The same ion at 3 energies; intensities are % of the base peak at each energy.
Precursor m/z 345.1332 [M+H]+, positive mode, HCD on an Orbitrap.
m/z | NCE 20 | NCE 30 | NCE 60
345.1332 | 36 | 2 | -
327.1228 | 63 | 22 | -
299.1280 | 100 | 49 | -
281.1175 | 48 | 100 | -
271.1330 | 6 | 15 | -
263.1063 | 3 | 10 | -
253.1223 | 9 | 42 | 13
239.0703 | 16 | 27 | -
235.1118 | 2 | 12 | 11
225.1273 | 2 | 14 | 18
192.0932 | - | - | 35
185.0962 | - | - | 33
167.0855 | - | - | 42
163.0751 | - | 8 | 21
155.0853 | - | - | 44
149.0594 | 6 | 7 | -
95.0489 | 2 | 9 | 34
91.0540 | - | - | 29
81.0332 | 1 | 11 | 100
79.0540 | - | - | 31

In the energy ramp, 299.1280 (C18H19O4+) starts as the base peak and 81.0332 (C5H5O+) ends as it.
Formula: C19H20O6. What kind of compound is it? Organoheterocyclic compounds > Lactones > Gamma butyrolactones. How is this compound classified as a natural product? Terpenoids; Diterpenoids; Colensane and Clerodane diterpenoids. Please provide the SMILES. CC1C(O)C2OC(=O)C3=C2C(CCC3)C12CC(c1ccoc1)OC2=O. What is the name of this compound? Teucrin A.
